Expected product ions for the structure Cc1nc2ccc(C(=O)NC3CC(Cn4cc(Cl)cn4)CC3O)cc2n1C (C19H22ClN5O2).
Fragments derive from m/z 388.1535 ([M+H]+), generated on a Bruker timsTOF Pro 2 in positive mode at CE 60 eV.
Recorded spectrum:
strong (>30%): 145.0766 173.0715
medium (5-30%): 104.0496 130.0531 147.0913 190.0982
weak (<5%): 77.0386 79.0542 106.0649 232.1081
